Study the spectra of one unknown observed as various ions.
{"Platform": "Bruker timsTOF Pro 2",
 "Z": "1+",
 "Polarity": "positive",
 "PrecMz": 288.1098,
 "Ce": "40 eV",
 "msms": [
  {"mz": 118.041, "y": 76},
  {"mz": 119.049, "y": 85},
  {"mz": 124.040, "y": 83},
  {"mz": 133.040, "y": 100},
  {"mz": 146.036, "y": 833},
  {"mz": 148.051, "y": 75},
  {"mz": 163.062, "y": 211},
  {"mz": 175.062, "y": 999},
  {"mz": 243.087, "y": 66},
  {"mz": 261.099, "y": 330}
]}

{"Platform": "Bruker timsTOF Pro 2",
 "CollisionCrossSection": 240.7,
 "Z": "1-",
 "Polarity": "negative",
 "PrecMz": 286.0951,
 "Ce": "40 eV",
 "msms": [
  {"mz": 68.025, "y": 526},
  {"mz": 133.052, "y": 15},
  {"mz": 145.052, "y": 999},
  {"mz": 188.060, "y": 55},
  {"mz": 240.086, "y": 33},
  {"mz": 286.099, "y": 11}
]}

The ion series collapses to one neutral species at 287.1025 from 288.1098 as [M+H]+; 287.1024 from 286.0951 as [M-H]-.
Formula: C13H13N5O3
Fragments: from the [M+H]+ precursor, 175.062 C8H7N4O+; 133.040 C7H5N2O+; 124.040 C6H6NO2+
Smiles: n1cnn(-c2ccc(C(=O)NCC3(C(=O)O)CC3)cn2)c1
